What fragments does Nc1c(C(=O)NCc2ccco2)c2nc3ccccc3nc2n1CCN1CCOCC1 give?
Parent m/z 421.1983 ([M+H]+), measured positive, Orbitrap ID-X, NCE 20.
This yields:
mz 81.033 abund 264
mz 114.091 abund 112
mz 324.145 abund 398
mz 342.156 abund 1000
mz 378.192 abund 56
mz 404.171 abund 179
mz 421.198 abund 323
